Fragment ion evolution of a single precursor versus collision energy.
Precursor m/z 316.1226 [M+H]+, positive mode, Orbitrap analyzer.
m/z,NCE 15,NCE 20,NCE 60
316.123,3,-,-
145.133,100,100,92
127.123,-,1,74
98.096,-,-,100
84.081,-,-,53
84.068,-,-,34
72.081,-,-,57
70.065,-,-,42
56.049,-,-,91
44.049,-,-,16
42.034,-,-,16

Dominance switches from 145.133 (C7H17N2O+) to 98.096 (C6H12N+) across the collision energy range.
Q: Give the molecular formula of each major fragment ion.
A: 145.133 C7H17N2O+; 127.123 C7H15N2+; 98.096 C6H12N+; 84.081 C5H10N+; 84.068 C4H8N2+; 72.081 C4H10N+; 70.065 C4H8N+; 56.049 C3H6N+
Q: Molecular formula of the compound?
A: C14H19ClFN3O2
Q: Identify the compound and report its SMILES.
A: CC(O)CN1CCN(C(=O)Nc2cc(F)cc(Cl)c2)CC1
